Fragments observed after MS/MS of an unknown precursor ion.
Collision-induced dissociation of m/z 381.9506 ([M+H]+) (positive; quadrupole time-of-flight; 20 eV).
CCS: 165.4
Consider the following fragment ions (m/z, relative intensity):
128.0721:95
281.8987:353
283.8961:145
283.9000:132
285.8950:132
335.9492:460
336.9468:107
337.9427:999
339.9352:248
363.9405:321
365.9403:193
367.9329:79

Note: [M+H]+ assumed; M = 381.9506 - 1.0073 = 380.9433 Da.
The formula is C12H13BrClNO4S (-1.0 ppm, RDBE 6).
Top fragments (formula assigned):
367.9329 C11H12BrClNO4S+, loss of CH2
363.9405 C12H12BrClNO3S+, loss of water (H2O)
339.9352 C10H12BrClNO3S+, loss of C2H2O
281.8987 C7H6BrClNO2S+, loss of C5H8O2
The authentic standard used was 1-(2-bromo-3-chlorobenzenesulfonyl)piperidine-4-carboxylic acid, C12H13BrClNO4S, SMILES O=C(O)C1CCN(S(=O)(=O)c2cccc(Cl)c2Br)CC1.
